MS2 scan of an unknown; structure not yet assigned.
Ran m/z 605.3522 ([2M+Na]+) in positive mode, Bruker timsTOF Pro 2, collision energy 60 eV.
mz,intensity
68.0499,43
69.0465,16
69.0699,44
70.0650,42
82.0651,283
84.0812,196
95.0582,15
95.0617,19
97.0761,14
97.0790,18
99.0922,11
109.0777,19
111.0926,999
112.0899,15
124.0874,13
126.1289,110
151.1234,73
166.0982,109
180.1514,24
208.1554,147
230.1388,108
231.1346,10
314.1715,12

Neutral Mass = 291.1808
Precursor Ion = C26H42N14NaO2+
Fragments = 208.1554 C10H18N5+; 166.0982 C8H12N3O+; 111.0926 C6H11N2+; 84.0812 C5H10N+; 82.0651 C5H8N+; 70.0650 C4H8N+; 69.0699 C5H9+; 68.0499 C4H6N+
Diagnostic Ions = 70.0650 = pyrrolinium (proline/pyrrolidine immonium)
Formula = C13H21N7O
Rdbe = 7
Groups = tertiary amine, pyrrolidine
Smiles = CCCCn1nnnc1CN1CCCC1c1noc(C)n1
